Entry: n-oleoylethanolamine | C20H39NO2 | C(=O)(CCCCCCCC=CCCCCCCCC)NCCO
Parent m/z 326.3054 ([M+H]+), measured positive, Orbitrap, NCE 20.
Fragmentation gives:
44.049	22 C2H6N+
62.060	100 C2H8NO+
309.279	4 C20H37O2+
326.306	12 C20H40NO2+
